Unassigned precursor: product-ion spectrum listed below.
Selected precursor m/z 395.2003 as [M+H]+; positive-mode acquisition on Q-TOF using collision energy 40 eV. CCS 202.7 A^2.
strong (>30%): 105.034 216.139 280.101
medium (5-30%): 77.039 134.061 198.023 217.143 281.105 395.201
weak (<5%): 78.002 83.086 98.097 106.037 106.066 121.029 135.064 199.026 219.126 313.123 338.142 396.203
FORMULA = C20H30N2O4S
SMILES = CC1CN(C(=O)c2ccc(S(=O)(=O)N(C)C3CCCCC3)cc2)CCCO1
NAME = N-cyclohexyl-N-methyl-4-(2-methyl-1,4-oxazepane-4-carbonyl)benzene-1-sulfonamide
